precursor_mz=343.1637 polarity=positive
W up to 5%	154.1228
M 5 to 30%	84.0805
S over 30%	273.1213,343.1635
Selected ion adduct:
[M+H]+
Candidate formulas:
C20H23FN2S (-0.5 ppm), C14H23ClN6O2 (-2.0 ppm), C17H21F3N2O2 (+2.7 ppm), C22H24ClF (+4.0 ppm), C15H20F6N2 (+9.8 ppm); 57 CHNOPSFCl formulas within 10 ppm
What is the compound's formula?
C17H21F3N2O2
Precursor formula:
C17H22F3N2O2+
Any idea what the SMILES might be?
CC(C)C(=O)N1CCC(NC(=O)c2ccc(C(F)(F)F)cc2)CC1
Instrument:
Bruker timsTOF Pro 2
Collision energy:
20 eV
Collision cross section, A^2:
183.5
